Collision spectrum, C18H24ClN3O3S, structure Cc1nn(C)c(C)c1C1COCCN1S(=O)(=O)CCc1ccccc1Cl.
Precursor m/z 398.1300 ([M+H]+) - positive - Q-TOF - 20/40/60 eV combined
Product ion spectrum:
picco 398.132 int. 100
picco 139.032 int. 29
picco 136.089 int. 12
picco 103.055 int. 9
picco 137.102 int. 8
picco 180.114 int. 7
picco 111.093 int. 5
picco 288.047 int. 5
Collision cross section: 187.6
